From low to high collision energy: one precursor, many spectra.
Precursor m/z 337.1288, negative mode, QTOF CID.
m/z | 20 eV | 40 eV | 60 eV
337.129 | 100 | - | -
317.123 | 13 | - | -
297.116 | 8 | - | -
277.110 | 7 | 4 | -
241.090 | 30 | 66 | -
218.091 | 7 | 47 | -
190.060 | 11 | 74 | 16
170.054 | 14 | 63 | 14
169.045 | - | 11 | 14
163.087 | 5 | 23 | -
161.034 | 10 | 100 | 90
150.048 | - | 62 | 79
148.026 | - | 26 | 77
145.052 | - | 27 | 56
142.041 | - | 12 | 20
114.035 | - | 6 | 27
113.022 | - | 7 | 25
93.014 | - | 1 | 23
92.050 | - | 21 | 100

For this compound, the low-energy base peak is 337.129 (C16H16F3N4O-) and the high-energy base peak is 92.050 (C6H6N-).
Question: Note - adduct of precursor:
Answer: [M-H]-
Question: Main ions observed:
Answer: 317.123 C16H15F2N4O-; 241.090 C10H11F2N4O-; 218.091 C9H11F3N3-; 190.060 C7H7F3N3-; 170.054 C7H6F2N3-; 163.087 C9H11N2O-; 161.034 C6H4F3N2-; 150.048 C7H5FN3-
Question: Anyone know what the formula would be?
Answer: C16H17F3N4O
Question: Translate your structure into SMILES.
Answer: O=C(CCN1CCc2[nH]nc(C(F)(F)F)c2C1)Nc1ccccc1
